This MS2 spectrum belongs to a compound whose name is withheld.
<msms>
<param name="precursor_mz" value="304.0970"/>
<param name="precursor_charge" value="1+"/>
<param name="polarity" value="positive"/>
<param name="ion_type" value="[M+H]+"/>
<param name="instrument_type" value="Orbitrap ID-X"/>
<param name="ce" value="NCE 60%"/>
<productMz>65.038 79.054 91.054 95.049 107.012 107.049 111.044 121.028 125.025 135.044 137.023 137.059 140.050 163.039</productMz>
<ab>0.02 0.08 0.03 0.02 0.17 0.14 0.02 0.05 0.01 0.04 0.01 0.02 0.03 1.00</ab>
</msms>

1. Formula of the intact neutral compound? C16H14FNO4
2. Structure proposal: COc1cc(NC(=O)c2cccc3c2OCCO3)ccc1F
